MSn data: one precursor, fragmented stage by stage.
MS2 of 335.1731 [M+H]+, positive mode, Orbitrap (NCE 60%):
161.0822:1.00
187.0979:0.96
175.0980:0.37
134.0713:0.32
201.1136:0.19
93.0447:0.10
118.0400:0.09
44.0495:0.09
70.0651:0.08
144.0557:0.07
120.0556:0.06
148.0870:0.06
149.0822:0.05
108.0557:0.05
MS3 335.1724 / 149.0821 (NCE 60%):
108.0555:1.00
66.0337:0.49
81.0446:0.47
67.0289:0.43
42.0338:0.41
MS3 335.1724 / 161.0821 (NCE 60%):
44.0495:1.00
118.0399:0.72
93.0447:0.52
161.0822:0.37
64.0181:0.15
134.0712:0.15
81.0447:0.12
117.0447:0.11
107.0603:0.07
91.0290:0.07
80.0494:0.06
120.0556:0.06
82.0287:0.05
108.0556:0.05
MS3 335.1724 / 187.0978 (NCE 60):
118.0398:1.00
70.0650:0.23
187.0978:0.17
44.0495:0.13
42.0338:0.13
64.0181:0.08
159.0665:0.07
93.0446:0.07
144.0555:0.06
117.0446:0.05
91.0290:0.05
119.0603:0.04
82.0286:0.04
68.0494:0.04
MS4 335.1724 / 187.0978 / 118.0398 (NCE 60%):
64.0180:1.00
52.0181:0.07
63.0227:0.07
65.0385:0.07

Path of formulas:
C17H19N8+, minus C10H10N4 gives C7H9N4+
C17H19N8+, minus C9H10N4 gives C8H9N4+
C17H19N8+, minus C7H8N4 gives C10H11N4+, minus C4H7N gives C6H4N3+
Based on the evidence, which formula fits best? C17H18N8. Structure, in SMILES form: Cc1cc(N2CCN(c3ncnc4cc[nH]c34)CC2)n2nccc2n1. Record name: 1-{5-methylpyrazolo[1,5-a]pyrimidin-7-yl}-4-{5H-pyrrolo[3,2-d]pyrimidin-4-yl}piperazine.
